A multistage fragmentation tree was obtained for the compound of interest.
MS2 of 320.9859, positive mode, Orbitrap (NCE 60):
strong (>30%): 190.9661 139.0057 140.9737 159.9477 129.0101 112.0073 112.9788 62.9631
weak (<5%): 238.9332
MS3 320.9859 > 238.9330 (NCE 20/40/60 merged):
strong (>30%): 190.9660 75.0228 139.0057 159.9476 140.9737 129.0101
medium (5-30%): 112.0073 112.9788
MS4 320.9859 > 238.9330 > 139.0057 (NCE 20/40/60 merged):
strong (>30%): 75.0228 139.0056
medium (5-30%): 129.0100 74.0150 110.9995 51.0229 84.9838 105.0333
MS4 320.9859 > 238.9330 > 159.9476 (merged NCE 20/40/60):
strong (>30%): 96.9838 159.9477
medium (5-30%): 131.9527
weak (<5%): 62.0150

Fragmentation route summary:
C11H11Cl2N2O3S+ -(C4H6N2)-> C7H5Cl2O3S+ -(CH3O2S)-> C6H2Cl2O+
1. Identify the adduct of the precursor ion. [M+H]+
2. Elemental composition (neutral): C11H10Cl2N2O3S
3. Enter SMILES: c1c(C)ncn1S(=O)(=O)c1ccc(Cl)c(Cl)c1OC
